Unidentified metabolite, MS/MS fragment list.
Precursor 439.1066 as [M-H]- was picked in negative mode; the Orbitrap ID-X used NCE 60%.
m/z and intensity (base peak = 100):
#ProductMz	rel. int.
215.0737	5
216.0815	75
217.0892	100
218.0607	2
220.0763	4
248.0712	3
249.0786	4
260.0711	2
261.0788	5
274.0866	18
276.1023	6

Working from [M-H]-: M = 439.1066 + 1.0073 = 440.1139 Da.
147 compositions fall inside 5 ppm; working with C23H21ClN2O5 (-0.1 ppm; RDBE 14).
The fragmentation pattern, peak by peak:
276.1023 C18H14NO2-, loss of C5H6ClNO3
274.0866 C18H12NO2-, loss of C5H8ClNO3
217.0892 C16H11N-, loss of C7H9ClNO5
216.0815 C16H10N-, loss of C7H10ClNO5
215.0737 C16H9N-, loss of C7H11ClNO5
Substructure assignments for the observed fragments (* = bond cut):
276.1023 *Cc1c(C(*)c2ccc(C(=O)OC)cc2)[nH]c2ccccc12
274.0866 *Cc1c(C(*)c2ccc(C(=O)OC)cc2)[nH]c2ccccc12
Final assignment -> RSL3, C23H21ClN2O5, COC(=O)c1ccc(C2c3[nH]c4ccccc4c3CC(C(=O)OC)N2C(=O)CCl)cc1
Name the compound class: Harmala alkaloids
